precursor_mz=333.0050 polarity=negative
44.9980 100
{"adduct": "[M+HCOO]-", "formula": "C11H10Cl2N2O3", "smiles": "OC1CN(c2nc3cc(Cl)cc(Cl)c3o2)CC1O", "name": "1-(5,7-dichloro-1,3-benzoxazol-2-yl)pyrrolidine-3,4-diol", "instrument": "Orbitrap ID-X", "collision_energy": "60% (normalized)"}
